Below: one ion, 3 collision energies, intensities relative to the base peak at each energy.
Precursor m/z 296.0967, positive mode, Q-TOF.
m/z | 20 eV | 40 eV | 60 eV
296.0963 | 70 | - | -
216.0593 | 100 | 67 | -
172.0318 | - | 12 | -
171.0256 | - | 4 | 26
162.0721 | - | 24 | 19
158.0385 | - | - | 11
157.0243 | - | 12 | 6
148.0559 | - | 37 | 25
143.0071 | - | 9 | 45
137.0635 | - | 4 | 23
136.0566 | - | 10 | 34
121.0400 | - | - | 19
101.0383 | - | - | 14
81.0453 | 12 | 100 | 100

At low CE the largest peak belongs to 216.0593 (C10H12ClFNO+); by high CE, 81.0453 (C4H5N2+) is largest.
ADDUCT: [M+H]+
FRAGMENTS: 216.0593 C10H12ClFNO+, 172.0318 C8H8ClFN+, 162.0721 C10H9FN+, 148.0559 C9H7FN+, 143.0071 C7H5ClF+, 137.0635 C8H8FN+, 136.0566 C8H7FN+, 121.0400 C6H5N2O+
FORMULA: C14H15ClFN3O
SMILES: C1CN(Cc2c[nH]cn2)CC(c2ccc(F)cc2Cl)O1
